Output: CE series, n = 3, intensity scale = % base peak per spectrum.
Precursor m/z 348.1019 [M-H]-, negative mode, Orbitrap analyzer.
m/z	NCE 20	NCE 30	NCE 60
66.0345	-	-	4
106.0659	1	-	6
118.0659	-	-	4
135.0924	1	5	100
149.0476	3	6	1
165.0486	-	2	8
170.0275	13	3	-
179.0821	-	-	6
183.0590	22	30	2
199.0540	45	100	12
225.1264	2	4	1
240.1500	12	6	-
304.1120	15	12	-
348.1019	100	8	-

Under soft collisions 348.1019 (C16H18N3O4S-) leads; under hard collisions 135.0924 (C8H11N2-) leads.
- From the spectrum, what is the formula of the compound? C16H19N3O4S
- SMILES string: CN(c1ccc(C(=O)O)cc1)S(=O)(=O)c1c2c(nn1C)CCCC2
